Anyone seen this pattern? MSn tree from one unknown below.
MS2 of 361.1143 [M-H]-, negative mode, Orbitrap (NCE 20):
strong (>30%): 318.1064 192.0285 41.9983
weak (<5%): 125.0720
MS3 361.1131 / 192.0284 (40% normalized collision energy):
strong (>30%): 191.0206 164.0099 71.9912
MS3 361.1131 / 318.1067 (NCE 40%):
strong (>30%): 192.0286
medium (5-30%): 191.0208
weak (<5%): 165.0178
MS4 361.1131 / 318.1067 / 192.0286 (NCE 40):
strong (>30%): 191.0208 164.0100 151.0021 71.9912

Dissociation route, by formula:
C17H18FN4O2S-, minus C7H11N3O2 gives C10H7FNS-
C17H18FN4O2S-, minus CHNO gives C16H17FN3OS-, minus C6H10N2O gives C10H7FNS-
What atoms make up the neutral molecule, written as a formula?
C17H19FN4O2S
Class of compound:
Thiophenes / Thiophene carboxylic acids and derivatives
Deduced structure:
NC(=O)Nc1cc(-c2cccc(F)c2)sc1C(=O)NC1CCCNC1
